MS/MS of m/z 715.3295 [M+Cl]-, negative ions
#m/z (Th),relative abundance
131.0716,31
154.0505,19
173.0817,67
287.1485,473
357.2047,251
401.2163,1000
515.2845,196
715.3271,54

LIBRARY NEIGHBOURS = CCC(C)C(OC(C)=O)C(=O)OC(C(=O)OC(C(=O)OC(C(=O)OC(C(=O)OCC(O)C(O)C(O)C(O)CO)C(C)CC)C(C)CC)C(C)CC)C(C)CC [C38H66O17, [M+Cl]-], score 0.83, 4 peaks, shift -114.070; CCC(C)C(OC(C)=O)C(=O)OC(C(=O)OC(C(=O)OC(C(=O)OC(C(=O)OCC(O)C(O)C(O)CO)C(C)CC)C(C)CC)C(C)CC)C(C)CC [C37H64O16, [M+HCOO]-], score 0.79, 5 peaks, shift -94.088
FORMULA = C32H56O15
FRAGMENTS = 515.2845 C26H43O10-, 401.2163 C20H33O8-, 287.1485 C14H23O6-, 173.0817 C8H13O4-, 131.0716 C6H11O3-
RDBE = 5
CLASS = Organic acids and derivatives > Peptidomimetics > Depsipeptides
SMILES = CCC(C)C(OC(C)=O)C(=O)OC(C(=O)OC(C(=O)OC(C(=O)OCC(O)C(O)C(O)C(O)CO)C(C)CC)C(C)CC)C(C)CC
INSTRUMENT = Orbitrap ID-X
COLLISION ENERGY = NCE 20%
